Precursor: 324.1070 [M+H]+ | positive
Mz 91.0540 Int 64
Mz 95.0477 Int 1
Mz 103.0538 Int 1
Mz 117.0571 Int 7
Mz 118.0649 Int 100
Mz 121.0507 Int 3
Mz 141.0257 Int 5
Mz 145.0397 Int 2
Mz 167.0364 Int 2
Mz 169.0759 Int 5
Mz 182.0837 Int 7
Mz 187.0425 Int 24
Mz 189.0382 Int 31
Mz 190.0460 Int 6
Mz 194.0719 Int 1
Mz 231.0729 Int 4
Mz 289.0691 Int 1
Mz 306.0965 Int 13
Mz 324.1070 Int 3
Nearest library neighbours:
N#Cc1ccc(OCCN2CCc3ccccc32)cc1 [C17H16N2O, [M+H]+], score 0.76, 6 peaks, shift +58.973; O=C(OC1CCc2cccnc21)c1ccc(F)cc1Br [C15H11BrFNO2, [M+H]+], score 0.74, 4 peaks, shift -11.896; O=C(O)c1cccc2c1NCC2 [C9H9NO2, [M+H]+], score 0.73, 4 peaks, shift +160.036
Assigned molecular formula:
C14H12F3N5O
Top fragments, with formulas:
306.0965 C14H11F3N5+; 189.0382 C6H4F3N4+; 118.0649 C8H8N+; 91.0540 C7H7+
What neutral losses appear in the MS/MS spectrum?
H2O (water) to 306.0965
Connectivity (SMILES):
OC(CNc1ccc2nnc(C(F)(F)F)n2n1)c1ccccc1
Record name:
1-phenyl-2-{[3-(trifluoromethyl)-[1,2,4]triazolo[4,3-b]pyridazin-6-yl]amino}ethan-1-ol
Instrument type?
Orbitrap ID-X
CE:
45% (normalized)
